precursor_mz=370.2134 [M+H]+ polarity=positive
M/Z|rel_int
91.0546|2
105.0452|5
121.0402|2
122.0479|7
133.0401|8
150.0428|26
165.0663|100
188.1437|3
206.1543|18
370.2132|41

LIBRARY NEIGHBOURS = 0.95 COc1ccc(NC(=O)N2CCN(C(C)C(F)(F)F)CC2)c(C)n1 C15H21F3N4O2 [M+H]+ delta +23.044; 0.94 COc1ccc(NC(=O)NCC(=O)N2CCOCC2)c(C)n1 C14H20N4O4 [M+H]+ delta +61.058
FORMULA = C21H27N3O3
SMILES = COc1ccc(NC(=O)N2CCCC(CO)(Cc3ccccc3)C2)c(C)n1
NAME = 3-benzyl-3-(hydroxymethyl)-N-(6-methoxy-2-methylpyridin-3-yl)piperidine-1-carboxamide
INSTRUMENT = Bruker timsTOF Pro 2
COLLISION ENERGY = stepped 20/40/60 eV
CCS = 190.5
